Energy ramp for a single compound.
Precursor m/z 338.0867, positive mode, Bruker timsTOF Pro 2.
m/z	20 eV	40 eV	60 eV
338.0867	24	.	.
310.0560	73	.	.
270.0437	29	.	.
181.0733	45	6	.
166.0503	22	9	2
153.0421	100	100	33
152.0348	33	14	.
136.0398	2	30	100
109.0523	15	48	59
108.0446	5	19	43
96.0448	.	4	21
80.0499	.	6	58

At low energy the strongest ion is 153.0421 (C7H7NO3+), but at high energy 136.0398 (C7H6NO2+) outgrows it.
{"adduct": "[M+H]+", "fragments": "310.0560 C11H14F2NO5S+; 270.0437 C11H12NO5S+; 181.0733 C9H11NO3+; 166.0503 C8H8NO3+; 153.0421 C7H7NO3+; 136.0398 C7H6NO2+; 109.0523 C6H7NO+; 108.0446 C6H6NO+", "formula": "C13H17F2NO5S", "smiles": "C(C)OC(=O)c1ccc(NS(=O)(=O)CCC(C)(F)F)c(O)c1"}
